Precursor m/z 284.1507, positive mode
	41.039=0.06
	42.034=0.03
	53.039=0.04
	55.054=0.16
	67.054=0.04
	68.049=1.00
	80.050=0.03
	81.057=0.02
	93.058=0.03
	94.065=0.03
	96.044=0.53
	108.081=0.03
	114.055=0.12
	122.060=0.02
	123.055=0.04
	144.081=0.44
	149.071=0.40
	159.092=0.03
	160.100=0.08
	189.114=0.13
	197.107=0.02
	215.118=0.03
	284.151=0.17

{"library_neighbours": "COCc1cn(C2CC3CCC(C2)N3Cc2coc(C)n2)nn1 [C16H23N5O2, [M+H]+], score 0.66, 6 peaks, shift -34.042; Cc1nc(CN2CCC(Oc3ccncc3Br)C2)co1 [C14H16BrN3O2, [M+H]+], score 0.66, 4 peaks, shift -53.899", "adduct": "[M+H]+", "formula": "C15H17N5O", "fragments": "189.114 C10H13N4+; 96.044 C5H6NO+; 94.065 C6H8N+; 80.050 C5H6N+; 68.049 C4H6N+; 42.034 C2H4N+", "smiles": "Cc1nc(Cn2cc(CN(C)c3ccccc3)nn2)co1", "instrument": "Orbitrap ID-X", "collision_energy": "stepped or merged NCE 20/30/60"}
